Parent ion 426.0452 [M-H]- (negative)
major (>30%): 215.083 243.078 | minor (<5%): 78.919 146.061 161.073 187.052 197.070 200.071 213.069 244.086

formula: C20H18BrN3O3
smiles: O=C1CCc2cc(NC(=O)C3CC(=O)N(c4ccccc4Br)C3)ccc2N1
instrument: Bruker timsTOF Pro 2
collision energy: 40 eV
ccs: 201.0
